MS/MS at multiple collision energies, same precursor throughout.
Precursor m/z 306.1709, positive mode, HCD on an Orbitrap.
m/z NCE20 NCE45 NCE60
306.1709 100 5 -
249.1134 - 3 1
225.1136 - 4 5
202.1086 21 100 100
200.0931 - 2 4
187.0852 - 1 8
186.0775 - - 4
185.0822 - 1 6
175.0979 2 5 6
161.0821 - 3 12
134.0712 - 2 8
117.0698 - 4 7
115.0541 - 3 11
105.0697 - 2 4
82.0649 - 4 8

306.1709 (C18H20N5+) is most intense at low collision energy but is overtaken by 202.1086 (C10H12N5+) at high collision energy.
{"adduct": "[M+H]+", "fragments": "202.1086 C10H12N5+; 161.0821 C8H9N4+; 115.0541 C9H7+", "formula": "C18H19N5", "smiles": "Cc1cc(C)n(-c2nccnc2N2CCc3ccccc3C2)n1"}
